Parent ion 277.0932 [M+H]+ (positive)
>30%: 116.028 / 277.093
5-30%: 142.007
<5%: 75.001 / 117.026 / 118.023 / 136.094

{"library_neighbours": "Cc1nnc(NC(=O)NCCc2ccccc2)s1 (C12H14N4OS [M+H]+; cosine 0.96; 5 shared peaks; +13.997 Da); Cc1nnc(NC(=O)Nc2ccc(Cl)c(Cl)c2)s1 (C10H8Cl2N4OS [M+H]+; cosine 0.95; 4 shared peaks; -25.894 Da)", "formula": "C10H14F2N4OS", "fragments": "142.007 C4H4N3OS+; 116.028 C3H6N3S+", "rdbe": "5", "smiles": "Cc1nnc(NC(=O)NCCC2CC(F)(F)C2)s1", "instrument": "Bruker timsTOF Pro 2", "collision_energy": "20 eV", "ccs": "166.2"}
